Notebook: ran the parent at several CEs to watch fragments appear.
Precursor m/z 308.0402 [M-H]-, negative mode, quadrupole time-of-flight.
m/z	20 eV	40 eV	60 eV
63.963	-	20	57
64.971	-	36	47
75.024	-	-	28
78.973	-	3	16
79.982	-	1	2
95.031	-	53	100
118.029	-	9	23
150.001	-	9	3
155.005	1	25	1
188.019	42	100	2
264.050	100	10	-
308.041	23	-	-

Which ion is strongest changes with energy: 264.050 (C13H11FNO2S-) at the low end, 95.031 (C6H4F-) at the high end.
FRAGMENTS	264.050 C13H11FNO2S-; 188.019 C7H7FNO2S-; 155.005 C6H5NO2S-; 95.031 C6H4F-; 78.973 HNO2S-; 75.024 C6H3-; 64.971 HO2S-; 63.963 O2S-
FORMULA	C14H12FNO4S
SMILES	O=C(O)c1cccc(S(=O)(=O)NCc2ccccc2F)c1
